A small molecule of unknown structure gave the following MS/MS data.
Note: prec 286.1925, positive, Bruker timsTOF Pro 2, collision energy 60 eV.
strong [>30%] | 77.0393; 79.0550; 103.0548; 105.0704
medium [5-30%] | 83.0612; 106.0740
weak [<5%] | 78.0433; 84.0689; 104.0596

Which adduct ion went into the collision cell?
[M+H]+
From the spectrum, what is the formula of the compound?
C17H23N3O
Identify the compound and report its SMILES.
Cc1cc(CN2CCN(Cc3ccccc3C)CC2)no1
